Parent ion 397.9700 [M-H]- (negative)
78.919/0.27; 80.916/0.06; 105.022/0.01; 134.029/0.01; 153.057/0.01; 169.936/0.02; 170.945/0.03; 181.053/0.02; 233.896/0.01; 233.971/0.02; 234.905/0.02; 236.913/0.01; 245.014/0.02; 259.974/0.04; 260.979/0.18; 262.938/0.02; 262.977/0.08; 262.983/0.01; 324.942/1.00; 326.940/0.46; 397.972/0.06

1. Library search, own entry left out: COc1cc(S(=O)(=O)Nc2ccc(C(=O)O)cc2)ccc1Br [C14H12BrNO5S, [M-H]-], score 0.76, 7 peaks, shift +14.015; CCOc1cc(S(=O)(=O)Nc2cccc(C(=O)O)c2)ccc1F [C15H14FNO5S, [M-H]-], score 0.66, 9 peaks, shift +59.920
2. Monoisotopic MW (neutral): 398.9776
3. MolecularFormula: C15H14BrNO5S
4. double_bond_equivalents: 9
5. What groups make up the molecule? carboxylic acid, aniline nitrogen, sulfonamide, benzene ring, aryl bromide
6. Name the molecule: 3-(4-bromo-3-ethoxybenzenesulfonamido)benzoic acid
7. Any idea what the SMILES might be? CCOc1cc(S(=O)(=O)Nc2cccc(C(=O)O)c2)ccc1Br
8. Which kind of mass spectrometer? Bruker timsTOF Pro 2
9. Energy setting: 40 eV
10. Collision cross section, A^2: 181.8
